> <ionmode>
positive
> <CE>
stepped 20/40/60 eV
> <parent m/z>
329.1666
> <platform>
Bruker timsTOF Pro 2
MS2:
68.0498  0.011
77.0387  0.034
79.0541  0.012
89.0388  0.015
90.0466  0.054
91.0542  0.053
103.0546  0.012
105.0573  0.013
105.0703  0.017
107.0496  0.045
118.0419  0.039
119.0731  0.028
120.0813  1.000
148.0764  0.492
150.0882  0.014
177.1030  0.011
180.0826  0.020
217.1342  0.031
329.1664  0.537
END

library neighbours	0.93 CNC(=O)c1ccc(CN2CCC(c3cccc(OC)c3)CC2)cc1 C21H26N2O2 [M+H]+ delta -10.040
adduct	[M+H]+
neutral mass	328.1587
formula	C19H21FN2O2
diagnostic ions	91.0542 = benzyl/tropylium, 77.0387 = phenyl
groups	amide; tertiary amine; benzene ring; pyrrolidine; aryl fluoride
smiles	CNC(=O)c1ccc(CN2CCC(Oc3ccc(F)cc3)C2)cc1
